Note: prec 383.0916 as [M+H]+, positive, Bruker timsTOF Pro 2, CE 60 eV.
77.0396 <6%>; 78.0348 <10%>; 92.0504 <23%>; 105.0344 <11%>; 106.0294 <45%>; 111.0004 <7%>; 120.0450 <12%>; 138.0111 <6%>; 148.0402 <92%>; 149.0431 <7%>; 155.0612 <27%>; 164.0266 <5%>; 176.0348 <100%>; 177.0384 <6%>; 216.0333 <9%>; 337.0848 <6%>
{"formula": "C19H15ClN4O3", "name": "N-[1-(2-chlorophenyl)-4-methyl-1H-pyrazol-3-yl]-3-oxo-3,4-dihydro-2H-1,4-benzoxazine-6-carboxamide", "smiles": "Cc1cn(-c2ccccc2Cl)nc1NC(=O)c1ccc2c(c1)NC(=O)CO2"}
